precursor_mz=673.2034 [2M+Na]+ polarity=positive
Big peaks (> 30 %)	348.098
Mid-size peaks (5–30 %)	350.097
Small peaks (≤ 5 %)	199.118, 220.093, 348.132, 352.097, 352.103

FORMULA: C16H20ClNO4
SMILES: O=C(O)C1CCCN(C(=O)CCCOc2ccccc2Cl)C1
NAME: 1-[4-(2-chlorophenoxy)butanoyl]piperidine-3-carboxylic acid
INSTRUMENT: Bruker timsTOF Pro 2
COLLISION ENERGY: 40 eV
CCS: 231.0
